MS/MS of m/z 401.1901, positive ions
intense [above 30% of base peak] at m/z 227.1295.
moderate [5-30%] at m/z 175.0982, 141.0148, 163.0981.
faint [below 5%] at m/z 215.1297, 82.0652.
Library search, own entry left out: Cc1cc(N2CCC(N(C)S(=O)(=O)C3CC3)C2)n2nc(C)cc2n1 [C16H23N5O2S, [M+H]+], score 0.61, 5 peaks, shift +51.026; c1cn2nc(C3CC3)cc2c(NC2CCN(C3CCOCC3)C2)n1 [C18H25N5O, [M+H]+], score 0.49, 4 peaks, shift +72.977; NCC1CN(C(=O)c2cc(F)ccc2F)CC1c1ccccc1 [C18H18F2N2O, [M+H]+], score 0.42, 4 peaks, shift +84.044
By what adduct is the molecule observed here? [M+H]+
Exact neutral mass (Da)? 400.1823
Formula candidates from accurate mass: C20H22F2N6O (+1.3 ppm), C19H26F6O2 (-2.2 ppm), C9H25ClF4N10O (-2.3 ppm), C21H30ClFO4 (+2.9 ppm); 53 CHNOPSFCl formulas within 5 ppm
Write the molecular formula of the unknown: C20H22F2N6O
Molecular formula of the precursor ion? C20H23F2N6O+
Q: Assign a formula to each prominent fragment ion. 227.1295 C13H15N4+, 175.0982 C9H11N4+, 163.0981 C8H11N4+, 141.0148 C7H3F2O+
State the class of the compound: Benzene and substituted derivatives / Benzoic acids and derivatives
Which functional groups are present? amide; primary amine; benzene ring; pyrrolidine; pyrimidine; aryl fluoride
Structural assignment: CCc1c[nH]c2ncnc(N3CCC(N)(CNC(=O)c4ccc(F)cc4F)C3)c12
Instrument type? Orbitrap ID-X
CE: NCE 45
